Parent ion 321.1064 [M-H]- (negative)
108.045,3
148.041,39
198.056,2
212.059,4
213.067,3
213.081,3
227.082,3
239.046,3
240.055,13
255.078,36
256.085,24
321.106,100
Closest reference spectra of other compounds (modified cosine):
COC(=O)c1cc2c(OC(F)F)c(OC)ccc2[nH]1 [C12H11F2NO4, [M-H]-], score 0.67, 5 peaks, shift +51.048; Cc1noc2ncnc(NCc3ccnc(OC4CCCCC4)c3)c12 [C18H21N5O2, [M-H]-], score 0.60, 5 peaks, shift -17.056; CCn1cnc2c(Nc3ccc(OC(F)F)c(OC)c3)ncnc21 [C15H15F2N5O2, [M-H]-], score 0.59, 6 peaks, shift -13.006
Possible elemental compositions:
C17H20FO3P (+0.8 ppm), C16H16F2N2O3 (+2.4 ppm), C13H23ClF4S (-2.6 ppm); 59 CHNOPSFCl formulas within 10 ppm
Molecular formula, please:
C16H16F2N2O3
Which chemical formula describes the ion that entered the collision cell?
C16H15F2N2O3-
Fragment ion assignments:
256.085 C14H12N2O3-, 255.078 C14H11N2O3-, 240.055 C13H8N2O3-, 227.082 C13H11N2O2-, 213.067 C12H9N2O2-, 212.059 C12H8N2O2-, 148.041 C8H6NO2-
Structure, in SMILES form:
Cc1ccc(NC(=O)c2ccc(=O)n(C)c2)cc1OCC(F)F
Instrument:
Bruker timsTOF Pro 2
Which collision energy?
20/40/60 eV combined
Collision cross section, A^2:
179.8
